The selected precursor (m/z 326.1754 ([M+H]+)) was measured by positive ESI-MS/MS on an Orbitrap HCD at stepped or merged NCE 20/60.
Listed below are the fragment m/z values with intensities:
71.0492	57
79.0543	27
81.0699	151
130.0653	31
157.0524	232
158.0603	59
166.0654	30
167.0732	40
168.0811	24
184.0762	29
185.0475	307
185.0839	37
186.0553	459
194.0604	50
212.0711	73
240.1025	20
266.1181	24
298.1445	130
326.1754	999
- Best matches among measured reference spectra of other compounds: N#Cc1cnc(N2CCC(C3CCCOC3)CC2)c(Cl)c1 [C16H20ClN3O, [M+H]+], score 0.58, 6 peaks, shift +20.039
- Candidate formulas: C12H25ClFN5O2 (+0.1 ppm), C20H23NO3 (+1.0 ppm), C10H21F2N7O3 (+2.2 ppm), C12H27N3O5S (+3.0 ppm), C10H24FN7O2S (-4.6 ppm); 14 CHNOPSFCl formulas within 5 ppm
- Elemental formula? C20H23NO3
- MS2 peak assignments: 298.1445 C18H20NO3+; 212.0711 C13H10NO2+; 186.0553 C11H8NO2+; 185.0475 C11H7NO2+; 158.0603 C10H8NO+; 157.0524 C10H7NO+; 81.0699 C6H9+; 71.0492 C4H7O+
- What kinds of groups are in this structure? ketone; methoxy; benzene ring; pyridine
- SMILES: COC1CCC(C(=O)c2ccc3nc4c(cc3c2)CCCO4)CC1
